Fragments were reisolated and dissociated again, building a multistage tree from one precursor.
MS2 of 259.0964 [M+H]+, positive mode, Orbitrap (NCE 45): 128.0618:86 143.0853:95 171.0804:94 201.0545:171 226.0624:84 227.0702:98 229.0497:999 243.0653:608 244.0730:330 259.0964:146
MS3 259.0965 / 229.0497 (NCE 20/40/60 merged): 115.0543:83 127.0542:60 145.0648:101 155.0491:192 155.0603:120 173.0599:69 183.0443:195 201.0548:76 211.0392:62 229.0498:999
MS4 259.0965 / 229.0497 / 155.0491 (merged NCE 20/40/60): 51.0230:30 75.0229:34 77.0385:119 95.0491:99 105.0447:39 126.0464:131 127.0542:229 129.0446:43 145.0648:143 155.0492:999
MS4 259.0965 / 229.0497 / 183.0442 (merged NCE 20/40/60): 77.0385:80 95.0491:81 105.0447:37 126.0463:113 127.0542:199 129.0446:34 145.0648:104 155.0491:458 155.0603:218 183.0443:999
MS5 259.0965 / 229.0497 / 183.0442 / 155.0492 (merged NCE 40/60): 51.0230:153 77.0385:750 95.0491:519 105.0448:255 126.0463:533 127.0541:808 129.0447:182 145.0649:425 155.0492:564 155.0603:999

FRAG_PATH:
C15H15O4+, minus C2H6 gives C13H9O4+, minus C2H2O3 gives C11H7O+
C15H15O4+, minus C2H6 gives C13H9O4+, minus CH2O2 gives C12H7O2+, minus CO gives C11H7O+
formula	C15H14O4
class	Phenylpropanoids and polyketides > Coumarins and derivatives > Pyranocoumarins
smiles	COc1c2c(cc3ccc(=O)oc13)C=CC(C)(C)O2
name	Luvangetin
main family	Rutaceae
